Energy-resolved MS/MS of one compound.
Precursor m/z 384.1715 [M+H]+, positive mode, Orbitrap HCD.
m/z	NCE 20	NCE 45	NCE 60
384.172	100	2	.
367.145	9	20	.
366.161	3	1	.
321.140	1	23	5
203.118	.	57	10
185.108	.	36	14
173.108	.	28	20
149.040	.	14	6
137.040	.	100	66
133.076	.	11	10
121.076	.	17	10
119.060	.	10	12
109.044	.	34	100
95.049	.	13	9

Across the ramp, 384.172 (C21H23FN3O3+) is the base peak at the low end and 109.044 (C7H6F+) at the high end.
Q: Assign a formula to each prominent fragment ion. 367.145 C21H20FN2O3+; 321.140 C20H18FN2O+; 203.118 C12H15N2O+; 185.108 C12H13N2+; 173.108 C11H13N2+; 149.040 C9H6FO+; 137.040 C8H6FO+; 133.076 C8H9N2+
Which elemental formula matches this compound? C21H22FN3O3
In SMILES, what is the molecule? NC(=O)C1CCN(c2ccccc2NC(=O)C2Cc3cc(F)ccc3O2)CC1
